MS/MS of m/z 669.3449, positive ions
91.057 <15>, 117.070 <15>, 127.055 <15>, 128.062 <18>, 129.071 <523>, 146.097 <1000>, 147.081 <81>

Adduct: [2M+H]+
Formula: C21H22N2O2
Precursor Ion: C42H45N4O4+
Fragments: 147.081 C10H11O+; 146.097 C10H12N+; 129.071 C10H9+
Smiles: CC(NC(=O)NC1C2Cc3ccccc3C21)C1COc2ccccc21
Name: 3-{1H,1aH,6H,6aH-cyclopropa[a]inden-1-yl}-1-[1-(2,3-dihydro-1-benzofuran-3-yl)ethyl]urea
Instrument: Bruker timsTOF Pro 2
Collision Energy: 60 eV
Ccs: 259.6
